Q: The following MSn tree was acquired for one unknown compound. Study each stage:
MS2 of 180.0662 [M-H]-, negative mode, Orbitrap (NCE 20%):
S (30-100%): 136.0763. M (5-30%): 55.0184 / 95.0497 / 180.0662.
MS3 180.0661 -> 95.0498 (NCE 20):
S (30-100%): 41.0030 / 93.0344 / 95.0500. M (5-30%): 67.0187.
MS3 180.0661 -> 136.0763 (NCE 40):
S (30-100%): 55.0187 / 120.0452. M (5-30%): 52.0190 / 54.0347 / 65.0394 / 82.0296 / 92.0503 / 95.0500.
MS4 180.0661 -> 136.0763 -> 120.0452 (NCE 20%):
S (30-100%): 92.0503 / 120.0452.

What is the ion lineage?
C9H10NO3- -(CO2)-> C8H10NO- -(CH4)-> C7H6NO-
Q: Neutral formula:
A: C9H11NO3
Q: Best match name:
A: 2-(cyclopropylmethyl)-4-methyl-1,3-oxazole-5-carboxylic acid
Q: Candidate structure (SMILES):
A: Cc1nc(CC2CC2)oc1C(=O)O
